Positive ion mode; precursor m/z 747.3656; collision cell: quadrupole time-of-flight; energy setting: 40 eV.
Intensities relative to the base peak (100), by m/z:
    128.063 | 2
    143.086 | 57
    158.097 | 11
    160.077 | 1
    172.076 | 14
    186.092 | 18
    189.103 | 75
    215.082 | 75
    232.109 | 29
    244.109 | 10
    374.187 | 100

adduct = [2M+H]+
formula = C23H23N3O2
groups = lactam; urea; benzene ring; pyrrolidine
smiles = O=C(NCC1C2Cc3ccccc3C12)N1CCC2(C1)C(=O)Nc1ccccc12
